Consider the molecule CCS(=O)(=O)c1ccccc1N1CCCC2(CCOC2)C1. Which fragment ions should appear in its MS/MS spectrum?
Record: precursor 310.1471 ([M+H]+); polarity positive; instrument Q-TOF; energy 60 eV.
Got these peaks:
Ion m/z: 67.0540, 77.0384, 79.0540, 80.0496, 81.0699, 91.0546, 92.0496, 93.0574, 106.0656, 109.0111, 119.0374, 124.0218, 130.0655, 134.0060, 136.0221, 140.0171
Height: 38, 92, 100, 65, 47, 91, 59, 40, 33, 69, 41, 71, 78, 32, 37, 51
annotation: C5H7+, C6H5+, C6H7+, C5H6N+, C6H9+, C7H7+, C6H6N+, C6H7N+, C7H8N+, C6H5S+, -, C6H6NS+, C9H8N+, C7H4NS+, C7H6NS+, C6H6NOS+
